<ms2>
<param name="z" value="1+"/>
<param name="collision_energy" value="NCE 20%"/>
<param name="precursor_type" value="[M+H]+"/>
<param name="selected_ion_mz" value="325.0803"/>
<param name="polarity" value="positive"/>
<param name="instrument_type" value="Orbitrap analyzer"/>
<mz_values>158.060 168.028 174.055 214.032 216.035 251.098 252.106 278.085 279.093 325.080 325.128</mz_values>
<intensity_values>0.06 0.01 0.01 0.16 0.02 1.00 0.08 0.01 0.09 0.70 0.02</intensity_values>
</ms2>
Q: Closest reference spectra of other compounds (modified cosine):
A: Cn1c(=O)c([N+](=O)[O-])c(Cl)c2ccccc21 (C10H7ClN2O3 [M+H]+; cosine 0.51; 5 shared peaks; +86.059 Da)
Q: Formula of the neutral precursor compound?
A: C18H13FN2OS
Q: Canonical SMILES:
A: c1(C2SCC(=O)N2c2ccc(F)cc2)ccc2ccccc2n1
